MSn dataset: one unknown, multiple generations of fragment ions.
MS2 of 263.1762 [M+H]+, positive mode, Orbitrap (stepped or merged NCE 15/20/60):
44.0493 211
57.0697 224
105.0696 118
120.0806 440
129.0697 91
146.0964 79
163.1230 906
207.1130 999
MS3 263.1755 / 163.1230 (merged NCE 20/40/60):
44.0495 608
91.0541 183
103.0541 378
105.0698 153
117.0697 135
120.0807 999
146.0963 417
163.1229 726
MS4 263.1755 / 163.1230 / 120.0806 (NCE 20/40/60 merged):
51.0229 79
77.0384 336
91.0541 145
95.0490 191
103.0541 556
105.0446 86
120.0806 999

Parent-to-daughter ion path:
C15H23N2O2+, minus C5H8O2 gives C10H15N2+, minus C2H5N gives C8H10N+
Formula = C15H22N2O2
Smiles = CC(C)(C)OC(=O)N1CCNC(c2ccccc2)C1
